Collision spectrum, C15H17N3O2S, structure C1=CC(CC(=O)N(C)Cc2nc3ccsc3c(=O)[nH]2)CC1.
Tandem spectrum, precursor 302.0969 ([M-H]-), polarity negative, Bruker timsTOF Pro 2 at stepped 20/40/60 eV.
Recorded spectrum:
{"mass": [81.9764, 107.9916, 150.9981, 164.0052, 192.0236, 194.0395, 302.0967],
 "I": [2.8, 4.1, 6.3, 8.3, 2.5, 100.0, 31.9]}
